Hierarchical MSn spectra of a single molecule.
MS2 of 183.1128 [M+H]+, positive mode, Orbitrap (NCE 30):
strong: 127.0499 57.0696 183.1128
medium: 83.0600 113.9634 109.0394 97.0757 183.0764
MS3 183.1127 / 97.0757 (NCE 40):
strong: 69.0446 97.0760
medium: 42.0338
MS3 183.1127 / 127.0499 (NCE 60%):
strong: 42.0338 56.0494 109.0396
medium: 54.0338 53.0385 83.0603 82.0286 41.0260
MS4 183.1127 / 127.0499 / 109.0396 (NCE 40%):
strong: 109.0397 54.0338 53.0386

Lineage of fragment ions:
C9H15N2O2+, minus C4H8 gives C5H7N2O2+, minus H2O gives C5H5N2O+
FORMULA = C9H14N2O2
SMILES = Cn1nc(C(C)(C)C)cc1C(=O)O
